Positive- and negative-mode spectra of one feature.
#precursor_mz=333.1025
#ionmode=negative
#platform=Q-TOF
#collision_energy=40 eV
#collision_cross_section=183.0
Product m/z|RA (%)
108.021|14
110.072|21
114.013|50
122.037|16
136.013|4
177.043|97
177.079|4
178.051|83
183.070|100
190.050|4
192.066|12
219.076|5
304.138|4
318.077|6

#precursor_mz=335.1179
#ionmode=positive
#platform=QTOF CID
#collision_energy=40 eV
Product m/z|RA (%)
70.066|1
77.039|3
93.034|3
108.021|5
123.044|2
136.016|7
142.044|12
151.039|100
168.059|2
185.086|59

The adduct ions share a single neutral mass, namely 334.1098 from 333.1025 as [M-H]-, 334.1106 from 335.1179 as [M+H]+.
Question: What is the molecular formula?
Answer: C15H18N4O3S
Question: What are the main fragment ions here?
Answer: from the [M-H]- precursor, 318.077 C14H14N4O3S-; 192.066 C10H10NO3-; 183.070 C7H11N4S-; 178.051 C9H8NO3-; 114.013 C3H4N3S-
Question: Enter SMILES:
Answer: COc1cccc(C(=O)N2CCN(c3nnc(C)s3)CC2)c1O
Question: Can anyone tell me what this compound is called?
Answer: 2-methoxy-6-[4-(5-methyl-1,3,4-thiadiazol-2-yl)piperazine-1-carbonyl]phenol
